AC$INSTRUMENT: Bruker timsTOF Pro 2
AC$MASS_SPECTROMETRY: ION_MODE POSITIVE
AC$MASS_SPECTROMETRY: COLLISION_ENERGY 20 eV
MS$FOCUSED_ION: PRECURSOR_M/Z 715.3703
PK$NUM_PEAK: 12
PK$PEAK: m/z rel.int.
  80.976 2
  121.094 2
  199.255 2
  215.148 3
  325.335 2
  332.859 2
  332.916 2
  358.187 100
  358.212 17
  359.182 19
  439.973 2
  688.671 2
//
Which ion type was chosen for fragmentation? [2M+H]+. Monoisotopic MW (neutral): 357.1801. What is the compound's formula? C18H23N5O3.
